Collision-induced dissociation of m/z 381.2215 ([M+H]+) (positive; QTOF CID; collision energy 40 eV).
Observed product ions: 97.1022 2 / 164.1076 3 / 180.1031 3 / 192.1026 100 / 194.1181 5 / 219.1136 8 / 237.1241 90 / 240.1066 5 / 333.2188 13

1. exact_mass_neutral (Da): 380.2134
2. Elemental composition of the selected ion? C20H33N2O3S+
3. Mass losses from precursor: CH4S (methanethiol) to 333.2188
4. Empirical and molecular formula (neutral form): C20H32N2O3S
5. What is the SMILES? C12CCCCC1C(=O)N(C(CCSC)C(=O)NC1CCCCCC1)C2=O
6. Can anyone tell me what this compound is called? N-cycloheptyl-2-(1,3-dioxo-octahydro-1H-isoindol-2-yl)-4-(methylsulfanyl)butanamide
